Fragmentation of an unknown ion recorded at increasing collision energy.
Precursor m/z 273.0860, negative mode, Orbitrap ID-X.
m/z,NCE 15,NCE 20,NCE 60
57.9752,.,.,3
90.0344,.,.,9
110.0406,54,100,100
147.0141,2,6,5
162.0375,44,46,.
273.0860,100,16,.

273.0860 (C15H14FN2S-) rules the low-energy spectrum, and 110.0406 (C6H5FN-) rules the high-energy one.
1. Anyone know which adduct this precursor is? [M-H]-
2. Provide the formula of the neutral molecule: C15H15FN2S
3. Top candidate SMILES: CC(NC(=S)Nc1ccc(F)cc1)c1ccccc1
